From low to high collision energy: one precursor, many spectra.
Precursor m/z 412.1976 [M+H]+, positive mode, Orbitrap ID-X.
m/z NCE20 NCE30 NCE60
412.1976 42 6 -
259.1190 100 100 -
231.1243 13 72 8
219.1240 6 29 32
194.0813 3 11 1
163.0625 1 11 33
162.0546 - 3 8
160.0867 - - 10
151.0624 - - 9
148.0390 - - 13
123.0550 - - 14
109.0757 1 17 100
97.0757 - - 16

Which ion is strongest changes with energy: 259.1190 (C13H15N4O2+) at the low end, 109.0757 (C6H9N2+) at the high end.
1. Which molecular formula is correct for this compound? C21H25N5O4
2. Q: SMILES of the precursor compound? COc1ccc(NC(=O)Cn2c(-n3nc(C)cc3C)nc(C)c(C)c2=O)c(OC)c1
